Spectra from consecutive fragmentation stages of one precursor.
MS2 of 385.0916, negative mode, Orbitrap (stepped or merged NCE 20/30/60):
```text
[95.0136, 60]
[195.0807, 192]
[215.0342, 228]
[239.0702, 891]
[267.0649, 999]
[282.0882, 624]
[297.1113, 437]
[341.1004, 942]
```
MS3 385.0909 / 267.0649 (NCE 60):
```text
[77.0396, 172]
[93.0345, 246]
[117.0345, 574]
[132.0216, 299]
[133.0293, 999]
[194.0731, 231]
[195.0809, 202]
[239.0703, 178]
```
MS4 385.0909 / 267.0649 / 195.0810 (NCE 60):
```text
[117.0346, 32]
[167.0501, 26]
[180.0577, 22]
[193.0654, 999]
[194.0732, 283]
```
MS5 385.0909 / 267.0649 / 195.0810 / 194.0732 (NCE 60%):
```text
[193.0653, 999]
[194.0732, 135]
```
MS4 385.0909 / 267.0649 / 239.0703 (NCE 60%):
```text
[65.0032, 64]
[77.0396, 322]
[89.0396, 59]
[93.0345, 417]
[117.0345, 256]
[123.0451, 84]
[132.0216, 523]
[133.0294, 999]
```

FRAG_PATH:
C20H17O8-, minus C4H6O4 gives C16H11O4-, minus C2O3 gives C14H11O-, minus H gives C14H10O-
C20H17O8-, minus C4H6O4 gives C16H11O4-, minus CO gives C15H11O3-
adduct	[M-H]-
formula	C20H18O8
smiles	COc1cc(C2=CC(=O)OC2CC(=O)O)c(OC)c(O)c1-c1ccc(O)cc1
